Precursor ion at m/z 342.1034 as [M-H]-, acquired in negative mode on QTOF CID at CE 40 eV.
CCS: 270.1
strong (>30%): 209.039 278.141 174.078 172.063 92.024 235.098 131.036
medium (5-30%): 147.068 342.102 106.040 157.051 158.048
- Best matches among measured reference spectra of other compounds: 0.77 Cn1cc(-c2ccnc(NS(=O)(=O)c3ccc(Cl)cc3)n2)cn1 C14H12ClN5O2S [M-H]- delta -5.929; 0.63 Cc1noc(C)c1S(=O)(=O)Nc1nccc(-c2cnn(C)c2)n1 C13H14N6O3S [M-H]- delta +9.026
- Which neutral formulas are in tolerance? C17H23Cl2NO2 (+0.3 ppm), C16H17N5O2S (+1.1 ppm), C8H18F5N5O2S (+1.6 ppm), C15H22Cl2F3N (+7.4 ppm), C11H15F2N9S (-9.5 ppm); 69 CHNOPSFCl formulas within 10 ppm
- Predicted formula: C16H17N5O2S
- Does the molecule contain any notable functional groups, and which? sulfonamide, benzene ring, pyrazole, pyrimidine
- Structure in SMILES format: c1(C)ccc(C)c(S(=O)(=O)Nc2nccc(-c3cnn(C)c3)n2)c1
- Annotated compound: 2,5-dimethyl-N-[4-(1-methyl-1H-pyrazol-4-yl)pyrimidin-2-yl]benzene-1-sulfonamide
